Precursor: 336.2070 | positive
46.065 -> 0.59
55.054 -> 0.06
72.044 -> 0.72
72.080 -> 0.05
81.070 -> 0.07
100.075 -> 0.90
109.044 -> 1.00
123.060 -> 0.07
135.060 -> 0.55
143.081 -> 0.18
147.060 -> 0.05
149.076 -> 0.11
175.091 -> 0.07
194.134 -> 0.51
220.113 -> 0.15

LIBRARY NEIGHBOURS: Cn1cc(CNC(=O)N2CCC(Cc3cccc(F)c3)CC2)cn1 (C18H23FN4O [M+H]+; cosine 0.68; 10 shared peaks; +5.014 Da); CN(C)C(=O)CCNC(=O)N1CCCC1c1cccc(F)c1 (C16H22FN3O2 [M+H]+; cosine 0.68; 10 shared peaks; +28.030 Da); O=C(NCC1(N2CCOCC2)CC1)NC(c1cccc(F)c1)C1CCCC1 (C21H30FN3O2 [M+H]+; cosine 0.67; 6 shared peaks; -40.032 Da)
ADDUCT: [M+H]+
NEUTRAL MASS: 335.2009
FORMULA: C18H26FN3O2
FRAGMENTS: 109.044 C7H6F+; 100.075 C5H10NO+; 72.044 C3H6NO+
DIAGNOSTIC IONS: 109.044 = fluorobenzyl
SMILES: C1CN(C(=O)NCCC(=O)N(C)C)CCC1Cc1cccc(F)c1
INSTRUMENT: Orbitrap ID-X
COLLISION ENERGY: NCE 60
